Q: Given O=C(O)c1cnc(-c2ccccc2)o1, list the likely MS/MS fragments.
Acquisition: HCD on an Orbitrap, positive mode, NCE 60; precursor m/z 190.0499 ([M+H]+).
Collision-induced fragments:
65.0382:8 77.0382:5[C6H5+] 89.0382:6 91.0538:100 95.0488:25 104.0491:6 105.0331:17 116.0491:5[C8H6N+] 117.0569:7[C8H7N+] 146.0596:6[C9H8NO+]
